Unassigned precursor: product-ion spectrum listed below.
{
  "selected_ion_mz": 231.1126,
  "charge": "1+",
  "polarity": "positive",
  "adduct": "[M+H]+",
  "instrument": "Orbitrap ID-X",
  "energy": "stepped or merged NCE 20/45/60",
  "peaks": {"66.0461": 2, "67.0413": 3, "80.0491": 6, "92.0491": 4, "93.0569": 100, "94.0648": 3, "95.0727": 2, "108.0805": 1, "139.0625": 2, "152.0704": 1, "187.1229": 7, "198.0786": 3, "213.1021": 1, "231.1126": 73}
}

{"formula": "C13H14N2O2", "smiles": "C(c1ccncc1)n1c(C)cc(C(=O)O)c1C"}
